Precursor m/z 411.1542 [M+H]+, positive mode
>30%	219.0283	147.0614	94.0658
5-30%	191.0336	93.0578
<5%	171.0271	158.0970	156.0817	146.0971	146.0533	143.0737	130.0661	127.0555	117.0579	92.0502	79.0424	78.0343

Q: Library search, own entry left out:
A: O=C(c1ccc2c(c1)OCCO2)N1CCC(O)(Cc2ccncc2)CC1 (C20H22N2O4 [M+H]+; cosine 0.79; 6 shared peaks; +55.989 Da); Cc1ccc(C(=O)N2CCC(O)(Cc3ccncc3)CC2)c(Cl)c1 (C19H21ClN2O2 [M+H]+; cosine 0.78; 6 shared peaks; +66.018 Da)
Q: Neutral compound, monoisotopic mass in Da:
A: 410.1464
Q: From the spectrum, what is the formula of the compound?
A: C23H23FN2O2S
Q: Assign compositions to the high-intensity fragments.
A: 219.0283 C12H8FOS+; 191.0336 C11H8FS+; 93.0578 C6H7N+
Q: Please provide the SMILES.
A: Cc1cc(C(=O)N2CCC(O)(Cc3ccncc3)CC2)sc1-c1ccc(F)cc1
Q: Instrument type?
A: Bruker timsTOF Pro 2
Q: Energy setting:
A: 60 eV
Q: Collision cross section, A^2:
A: 211.4
